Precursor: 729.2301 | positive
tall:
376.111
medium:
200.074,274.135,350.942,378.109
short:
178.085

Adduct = [2M+Na]+
Formula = C16H20FN3O3S
Precursor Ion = C32H40F2N6NaO6S2+
Fragments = 274.135 C15H17FN3O+
Smiles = CS(=O)(=O)CC1CCCCN1C(=O)NCc1ccc(C#N)c(F)c1
Instrument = Bruker timsTOF Pro 2
Collision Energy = 60 eV
Ccs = 241.2
